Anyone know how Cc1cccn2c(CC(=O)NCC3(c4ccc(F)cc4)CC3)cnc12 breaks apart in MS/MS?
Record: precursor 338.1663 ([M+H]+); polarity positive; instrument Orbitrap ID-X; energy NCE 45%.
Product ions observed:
+++ (> 30 %)	149.0760, 145.0759, 121.0446
++ (5–30 %)	173.0711, 109.0446
+ (≤ 5 %)	190.0975, 147.0604, 129.0697
